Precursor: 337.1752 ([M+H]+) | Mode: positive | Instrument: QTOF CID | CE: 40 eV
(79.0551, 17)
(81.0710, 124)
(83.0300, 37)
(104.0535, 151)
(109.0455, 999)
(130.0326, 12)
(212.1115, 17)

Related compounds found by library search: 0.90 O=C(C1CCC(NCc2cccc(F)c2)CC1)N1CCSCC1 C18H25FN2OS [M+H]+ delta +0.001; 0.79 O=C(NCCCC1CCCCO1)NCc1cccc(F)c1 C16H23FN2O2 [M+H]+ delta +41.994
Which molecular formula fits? C18H25FN2OS
Major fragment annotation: 109.0455 C7H6F+, 104.0535 C4H10NS+, 81.0710 C6H9+
Connectivity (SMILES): O=C(C1CCC(NCc2ccc(F)cc2)CC1)N1CCSCC1
